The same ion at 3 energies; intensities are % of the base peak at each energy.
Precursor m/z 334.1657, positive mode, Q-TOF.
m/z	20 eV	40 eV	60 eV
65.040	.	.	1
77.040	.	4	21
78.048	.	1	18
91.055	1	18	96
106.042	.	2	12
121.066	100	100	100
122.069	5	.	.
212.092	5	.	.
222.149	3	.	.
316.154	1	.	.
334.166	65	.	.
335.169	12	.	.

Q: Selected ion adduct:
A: [M+H]+
Q: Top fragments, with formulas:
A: 121.066 C8H9O+; 106.042 C7H6O+; 91.055 C7H7+; 78.048 C6H6+; 77.040 C6H5+
Q: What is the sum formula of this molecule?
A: C18H23NO5
Q: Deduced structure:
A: COc1cccc(CN(CC2CCCO2)C(=O)C2CC2C(=O)O)c1
